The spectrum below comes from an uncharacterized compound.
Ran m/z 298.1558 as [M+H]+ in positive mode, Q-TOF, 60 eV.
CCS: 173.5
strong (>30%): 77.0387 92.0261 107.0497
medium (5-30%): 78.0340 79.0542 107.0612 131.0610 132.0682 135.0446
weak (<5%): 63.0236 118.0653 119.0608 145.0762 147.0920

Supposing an [M+H]+ ion, M works out to 298.1558 - 1.0073 = 297.1485 Da.
Candidates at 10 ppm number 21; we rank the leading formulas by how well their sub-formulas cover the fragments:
C14H20FN3O3 -1.2 ppm, 100%
C17H19N3O2 +2.7 ppm, 100%
C14H23N3O2S -8.7 ppm, 100%
C12H20ClN7 +5.6 ppm, 94%
C10H16FN9O +7.9 ppm, 94%
Rather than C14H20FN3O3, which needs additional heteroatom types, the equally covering C17H19N3O2 is selected (+2.7 ppm, RDBE 10).
So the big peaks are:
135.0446 C8H7O2+, loss of C9H13N3; methylenedioxybenzyl or methoxybenzoyl
107.0612 C6H7N2+, loss of C11H13NO2
107.0497 C7H7O+, loss of C10H13N3O
78.0340 C5H4N+, loss of C12H16N2O2
77.0387 C6H5+, loss of C11H15N3O2; phenyl
Product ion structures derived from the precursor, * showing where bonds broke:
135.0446 *C(=O)c1cccc(OC)c1
107.0497 *c1cccc(OC)c1
78.0340 *c1ccccn1
77.0387 *c1cccc(*)c1
This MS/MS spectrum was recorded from c1ccc(C(=O)NC2CCN(c3ccccn3)C2)cc1OC, which has the formula C17H19N3O2.
